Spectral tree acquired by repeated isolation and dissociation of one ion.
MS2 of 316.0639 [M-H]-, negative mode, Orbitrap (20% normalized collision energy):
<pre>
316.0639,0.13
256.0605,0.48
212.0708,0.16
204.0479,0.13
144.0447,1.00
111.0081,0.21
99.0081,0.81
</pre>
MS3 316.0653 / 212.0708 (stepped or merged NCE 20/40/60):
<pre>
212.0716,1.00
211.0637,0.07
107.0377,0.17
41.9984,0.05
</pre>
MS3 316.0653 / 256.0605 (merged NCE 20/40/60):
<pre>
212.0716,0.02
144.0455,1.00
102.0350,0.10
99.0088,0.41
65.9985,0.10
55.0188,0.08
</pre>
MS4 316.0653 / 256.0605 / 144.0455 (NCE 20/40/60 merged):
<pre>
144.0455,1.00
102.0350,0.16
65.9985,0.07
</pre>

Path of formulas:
C16H14NO4S-, minus C3H4O2S gives C13H10NO2-
C16H14NO4S-, minus C2H4S gives C14H10NO4-, minus C5H4O3 gives C9H6NO-
formula: C16H15NO4S
smiles: O=C(O)CC1CC(C(=O)c2ccccc2)=C2SCCN2C1=O
